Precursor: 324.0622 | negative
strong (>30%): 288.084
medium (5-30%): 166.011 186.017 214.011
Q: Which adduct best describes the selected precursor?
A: [M+Cl]-
Q: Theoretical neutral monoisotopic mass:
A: 289.0926
Q: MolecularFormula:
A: C13H14F3NO3
Q: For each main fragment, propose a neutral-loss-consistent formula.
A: 288.084 C13H13F3NO3-, 186.017 C8H3F3NO-, 166.011 C8H2F2NO-
Q: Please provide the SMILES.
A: CC(C)(C)OC(=O)Nc1cc(C=O)cc(C(F)(F)F)c1
Q: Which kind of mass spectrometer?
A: Orbitrap ID-X
Q: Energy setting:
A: stepped or merged NCE 15/20/60
